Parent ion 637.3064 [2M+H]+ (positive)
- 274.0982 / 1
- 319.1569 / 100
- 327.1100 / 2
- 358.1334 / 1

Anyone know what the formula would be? C16H19FN4O2. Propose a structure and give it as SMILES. Cc1ccc(C(=O)N(C)C)cc1NC(=O)c1cnn(CCF)c1. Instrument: Bruker timsTOF Pro 2. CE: 20 eV. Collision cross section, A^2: 242.1.
